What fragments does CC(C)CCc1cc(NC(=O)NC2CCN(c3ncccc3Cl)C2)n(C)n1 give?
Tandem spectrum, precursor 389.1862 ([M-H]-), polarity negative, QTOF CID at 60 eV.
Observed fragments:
strong (>30%): 151.1115
medium (5-30%): 94.0411 164.1192 166.1351
CCS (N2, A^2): 211.0
